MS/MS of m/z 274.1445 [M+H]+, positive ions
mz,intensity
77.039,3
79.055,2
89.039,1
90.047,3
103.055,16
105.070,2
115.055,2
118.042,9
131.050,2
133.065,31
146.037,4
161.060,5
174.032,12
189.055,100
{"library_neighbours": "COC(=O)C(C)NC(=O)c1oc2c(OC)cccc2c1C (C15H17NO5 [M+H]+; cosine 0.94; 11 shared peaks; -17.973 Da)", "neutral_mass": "273.1365", "candidate_formulas": "C11H22F3NOS (-0.7 ppm), C7H21FN5O3P (+2.3 ppm), C16H19NO3 (+2.7 ppm); 14 CHNOPSFCl formulas within 10 ppm", "formula": "C16H19NO3", "fragments": "189.055 C11H9O3+, 133.065 C9H9O+, 103.055 C8H7+", "diagnostic_ions": "77.039 = phenyl", "smiles": "CCC1CN(C(=O)c2oc3c(OC)cccc3c2C)C1", "name": "3-ethyl-1-(7-methoxy-3-methyl-1-benzofuran-2-carbonyl)azetidine", "instrument": "Bruker timsTOF Pro 2", "collision_energy": "40 eV", "ccs": "162.8"}
